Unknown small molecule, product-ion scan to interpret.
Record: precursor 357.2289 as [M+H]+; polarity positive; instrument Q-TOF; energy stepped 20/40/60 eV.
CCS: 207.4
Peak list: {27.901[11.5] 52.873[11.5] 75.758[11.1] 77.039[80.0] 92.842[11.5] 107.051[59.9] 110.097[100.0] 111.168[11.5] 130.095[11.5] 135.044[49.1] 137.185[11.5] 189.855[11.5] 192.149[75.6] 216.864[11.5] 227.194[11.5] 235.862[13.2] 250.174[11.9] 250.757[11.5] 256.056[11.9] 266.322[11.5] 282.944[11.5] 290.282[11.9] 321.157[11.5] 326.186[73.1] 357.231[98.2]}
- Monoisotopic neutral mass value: 356.2212
- Formula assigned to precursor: C20H29N4O2+
- Which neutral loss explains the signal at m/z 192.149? C9H11NO2
- Determine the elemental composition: C20H28N4O2
- Index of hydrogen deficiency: 9
- What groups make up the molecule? amide; tertiary amine; piperidine; furan; imidazole
- Connectivity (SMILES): n1(C)cncc1C1C(CN(C)C(=O)c2ccoc2C2CC2)CCCN1C
